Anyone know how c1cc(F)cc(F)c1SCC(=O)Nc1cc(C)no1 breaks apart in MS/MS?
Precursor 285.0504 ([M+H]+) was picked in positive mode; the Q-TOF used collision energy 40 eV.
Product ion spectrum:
99.0556; 100 | 82.0289; 49 | 159.0081; 23
Ion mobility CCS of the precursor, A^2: 160.7
